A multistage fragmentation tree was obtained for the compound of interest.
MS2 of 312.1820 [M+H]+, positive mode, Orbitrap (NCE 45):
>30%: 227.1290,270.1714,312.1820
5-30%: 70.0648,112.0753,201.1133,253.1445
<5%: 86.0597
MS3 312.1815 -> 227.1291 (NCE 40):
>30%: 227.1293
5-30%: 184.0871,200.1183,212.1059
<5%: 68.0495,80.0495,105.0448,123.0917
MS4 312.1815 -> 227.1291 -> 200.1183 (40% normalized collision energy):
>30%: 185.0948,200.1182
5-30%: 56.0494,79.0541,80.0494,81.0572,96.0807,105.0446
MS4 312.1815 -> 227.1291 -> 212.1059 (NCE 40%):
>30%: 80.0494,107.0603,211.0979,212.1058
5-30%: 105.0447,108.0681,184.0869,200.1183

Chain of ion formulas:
C17H22N5O+ -(C4H7NO)-> C13H15N4+ -(CHN)-> C12H14N3+
C17H22N5O+ -(C4H7NO)-> C13H15N4+ -(CH3)-> C12H12N4+
Formula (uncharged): C17H21N5O. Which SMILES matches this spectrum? CCc1cc(N2CCN(C(C)=O)CC2)nc(-c2ccncc2)n1.
